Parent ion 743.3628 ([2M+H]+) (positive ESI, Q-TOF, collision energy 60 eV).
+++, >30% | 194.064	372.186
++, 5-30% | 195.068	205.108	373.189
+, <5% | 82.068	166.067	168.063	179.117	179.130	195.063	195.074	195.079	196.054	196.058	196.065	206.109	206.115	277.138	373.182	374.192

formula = C19H25N5OS
fragments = 372.186 C19H26N5OS+; 194.064 C10H12NOS+; 179.130 C9H15N4+
smiles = c1ccnnc1NC1CCN(C(=O)c2sc(C3CCCC3)nc2C)CC1
